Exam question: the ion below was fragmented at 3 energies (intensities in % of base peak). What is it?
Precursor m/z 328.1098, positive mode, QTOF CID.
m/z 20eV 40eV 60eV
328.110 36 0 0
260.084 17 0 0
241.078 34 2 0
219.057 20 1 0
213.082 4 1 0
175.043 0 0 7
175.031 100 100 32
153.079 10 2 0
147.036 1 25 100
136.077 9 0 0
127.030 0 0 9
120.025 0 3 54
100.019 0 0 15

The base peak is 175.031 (C9H4FN2O+) when the collision energy is low and 147.036 (C8H4FN2+) when it is high.
Q: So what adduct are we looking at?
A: [M+H]+
Q: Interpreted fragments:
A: 260.084 C13H11FN3O2+; 219.057 C11H8FN2O2+; 175.031 C9H4FN2O+; 147.036 C8H4FN2+
Q: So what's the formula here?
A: C17H14FN3O3
Q: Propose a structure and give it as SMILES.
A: O=C(c1cc2nccnc2cc1F)N1CCOC(c2ccco2)C1
